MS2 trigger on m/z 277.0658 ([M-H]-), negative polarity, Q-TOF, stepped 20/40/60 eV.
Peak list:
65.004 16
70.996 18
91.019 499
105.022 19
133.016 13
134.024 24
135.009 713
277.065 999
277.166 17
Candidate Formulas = C13H14N2O3S (+2.0 ppm), C11H16F2N2S2 (+2.8 ppm), C10H12F6O2 (-3.9 ppm), C7H15N6O2PS (+5.7 ppm); 41 CHNOPSFCl formulas within 10 ppm
Formula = C13H14N2O3S
Groups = amide, phenol, benzene ring, thiazole
Smiles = Cc1nc(C)c(CNC(=O)c2c(O)cccc2O)s1
